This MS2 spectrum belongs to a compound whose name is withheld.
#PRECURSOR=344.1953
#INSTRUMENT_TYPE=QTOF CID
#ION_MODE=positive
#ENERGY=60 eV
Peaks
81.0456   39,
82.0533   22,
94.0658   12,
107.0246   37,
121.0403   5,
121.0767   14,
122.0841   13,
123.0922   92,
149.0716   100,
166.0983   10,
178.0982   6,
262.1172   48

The [M+H]+ assignment implies a neutral mass of 344.1953 - 1.0073 = 343.1880 Da.
10 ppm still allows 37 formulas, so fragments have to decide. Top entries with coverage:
C17H24F3N3O +2.6 ppm, 100%
C15H21N9O +3.3 ppm, 100%
C19H25N3O3 -4.6 ppm, 88%
C14H25N5O5 +7.2 ppm, 100%
Fragment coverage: C17H24F3N3O equals C15H21N9O. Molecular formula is C17H24F3N3O (+2.6 ppm, RDBE 6).
Can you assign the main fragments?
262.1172 C11H15F3N3O+, loss of C6H10
166.0983 C8H12N3O+, loss of C9H13F3
149.0716 C8H9N2O+, loss of C9H16F3N
123.0922 C7H11N2+, loss of C10H14F3NO
122.0841 C7H10N2+, loss of C10H15F3NO
107.0246 C5H3N2O+, loss of C12H22F3N
82.0533 C4H6N2+, loss of C13H19F3NO
Formula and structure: C17H24F3N3O; O=C(c1cnc2n1CCCC2)N(CCC(F)(F)F)C1CCCCC1
